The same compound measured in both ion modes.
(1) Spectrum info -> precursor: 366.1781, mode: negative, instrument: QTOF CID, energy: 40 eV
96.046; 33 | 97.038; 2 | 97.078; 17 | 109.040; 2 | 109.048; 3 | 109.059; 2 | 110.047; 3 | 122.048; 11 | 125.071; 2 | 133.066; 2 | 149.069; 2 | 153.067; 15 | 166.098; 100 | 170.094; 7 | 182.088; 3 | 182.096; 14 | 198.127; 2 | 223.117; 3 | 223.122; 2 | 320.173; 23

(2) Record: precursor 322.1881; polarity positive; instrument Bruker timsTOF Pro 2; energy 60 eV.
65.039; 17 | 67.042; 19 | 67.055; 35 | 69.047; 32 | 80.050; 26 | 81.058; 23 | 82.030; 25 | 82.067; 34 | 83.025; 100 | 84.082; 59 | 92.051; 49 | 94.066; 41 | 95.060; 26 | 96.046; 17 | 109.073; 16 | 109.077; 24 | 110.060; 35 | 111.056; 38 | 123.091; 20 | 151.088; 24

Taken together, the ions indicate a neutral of 321.1799 from 366.1781 as [M+HCOO]-, 321.1808 from 322.1881 as [M+H]+.
Q: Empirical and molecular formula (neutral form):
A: C15H23N5O3
Q: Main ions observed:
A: from the [M+HCOO]- precursor, 320.173 C15H22N5O3-; 166.098 C8H12N3O-; 153.067 C7H9N2O2-; 97.078 C5H9N2-; 96.046 C5H6NO-
Q: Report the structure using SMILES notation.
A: Cc1noc(C2CCN(C(=O)NC3CCC(=O)N(C)C3)CC2)n1
